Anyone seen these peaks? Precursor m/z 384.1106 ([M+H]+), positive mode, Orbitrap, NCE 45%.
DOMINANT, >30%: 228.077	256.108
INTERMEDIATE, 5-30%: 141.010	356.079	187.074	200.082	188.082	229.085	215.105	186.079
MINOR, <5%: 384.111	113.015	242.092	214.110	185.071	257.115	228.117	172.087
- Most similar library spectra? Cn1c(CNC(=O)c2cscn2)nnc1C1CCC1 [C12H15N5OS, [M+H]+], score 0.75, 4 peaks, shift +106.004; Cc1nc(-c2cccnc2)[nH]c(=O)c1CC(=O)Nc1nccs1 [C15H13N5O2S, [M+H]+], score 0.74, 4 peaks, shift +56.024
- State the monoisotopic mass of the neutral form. 383.1037
- Which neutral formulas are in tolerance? C19H18N3O4P (-0.4 ppm), C12H19ClF5N3O3 (-0.5 ppm), C20H18ClN3O3 (-0.9 ppm), C15H21ClF3N3OS (-3.3 ppm), C9H21Cl2F2N7O3 (-4.6 ppm); 67 CHNOPSFCl formulas within 5 ppm
- Formula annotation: C20H18ClN3O3
- Determine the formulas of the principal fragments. 356.079 C18H15ClN3O3+, 256.108 C14H14N3O2+, 228.077 C12H10N3O2+, 200.082 C11H10N3O+, 188.082 C10H10N3O+, 187.074 C10H9N3O+, 141.010 C7H6ClO+, 113.015 C6H6Cl+
- Compute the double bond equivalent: 13
- Does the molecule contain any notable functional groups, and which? amide, benzene ring, aryl chloride
- Assigned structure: c1(Cl)ccc(OCC(=O)Nc2cccc(-c3ccc(OCC)nn3)c2)cc1
